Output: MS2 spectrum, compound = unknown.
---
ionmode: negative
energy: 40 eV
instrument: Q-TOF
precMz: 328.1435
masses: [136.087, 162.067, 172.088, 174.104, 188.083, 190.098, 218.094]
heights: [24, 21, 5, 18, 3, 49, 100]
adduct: [M+Cl]-
neutral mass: 293.1739
fragments: 218.094 C11H12N3O2-; 190.098 C10H12N3O-; 174.104 C10H12N3-; 162.067 C8H8N3O-; 136.087 C7H10N3-
formula: C15H23N3O3
rdbe: 6
groups: ester; amide; pyrazole
smiles: C(CC(=O)OC(C)(C)C)C(=O)Nc1cc(C2CC2C)n[nH]1
